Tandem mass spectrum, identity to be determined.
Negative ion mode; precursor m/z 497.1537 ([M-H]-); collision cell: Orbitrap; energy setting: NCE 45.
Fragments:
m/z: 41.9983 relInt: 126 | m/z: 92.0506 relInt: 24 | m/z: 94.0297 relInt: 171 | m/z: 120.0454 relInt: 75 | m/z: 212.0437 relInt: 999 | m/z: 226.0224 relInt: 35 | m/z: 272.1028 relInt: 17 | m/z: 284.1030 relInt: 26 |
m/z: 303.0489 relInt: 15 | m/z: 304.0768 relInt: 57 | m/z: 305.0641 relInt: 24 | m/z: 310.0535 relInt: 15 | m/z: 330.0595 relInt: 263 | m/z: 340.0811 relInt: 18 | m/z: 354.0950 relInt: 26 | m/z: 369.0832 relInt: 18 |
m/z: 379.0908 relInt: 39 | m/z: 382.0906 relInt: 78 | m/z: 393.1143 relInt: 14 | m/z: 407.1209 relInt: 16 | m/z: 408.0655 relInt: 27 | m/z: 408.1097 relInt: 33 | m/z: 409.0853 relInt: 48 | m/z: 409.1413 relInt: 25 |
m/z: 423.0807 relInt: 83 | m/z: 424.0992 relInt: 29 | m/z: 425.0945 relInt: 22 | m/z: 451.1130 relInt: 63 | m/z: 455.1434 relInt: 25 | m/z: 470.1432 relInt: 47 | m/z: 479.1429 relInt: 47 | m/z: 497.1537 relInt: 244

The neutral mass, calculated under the [M-H]- assumption, is 497.1537 + 1.0073 = 498.1610 Da.
Elemental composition C24H21F3N6O3 (-3.5 ppm, RDBE 16), picked from 208 formulas within 5 ppm.
Annotated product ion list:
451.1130 C22H14F3N6O2-, loss of ethanol (C2H6O)
212.0437 C9H5F3N3-, loss of C15H15N3O3
120.0454 C7H6NO-, loss of C17H14F3N5O2
94.0297 C5H4NO-, loss of C19H16F3N5O2
41.9983 CNO-, loss of C23H20F3N5O2; cyanate
Structural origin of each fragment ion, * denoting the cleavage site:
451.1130 *CCn1cc(C(=O)Nc2ccc(-n3nc(-c4cccnc4)cc3C(F)(F)F)cn2)ccc1=O
212.0437 *n1nc(-c2cccnc2)cc1C(F)(F)F
120.0454 *CCn1cc(*)ccc1=O
94.0297 *c1ccc(=O)n(*)c1
We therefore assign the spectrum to n1(CCOCC)cc(C(=O)Nc2ccc(-n3nc(-c4cccnc4)cc3C(F)(F)F)cn2)ccc1=O, a compound of formula C24H21F3N6O3.
